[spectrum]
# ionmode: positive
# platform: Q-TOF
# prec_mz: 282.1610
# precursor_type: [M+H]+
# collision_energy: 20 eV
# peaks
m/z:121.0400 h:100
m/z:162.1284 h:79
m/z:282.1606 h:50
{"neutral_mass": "281.1528", "candidate_formulas": "C17H19N3O (+3.2 ppm), C16H24ClNO (-3.3 ppm), C9H23N5O3S (+5.6 ppm), C12H19F4N3 (+7.9 ppm); 14 CHNOPSFCl formulas within 10 ppm", "formula": "C17H19N3O", "rdbe": "10", "smiles": "O=C(Nc1cccnc1)N1CCC(Cc2ccccc2)C1"}
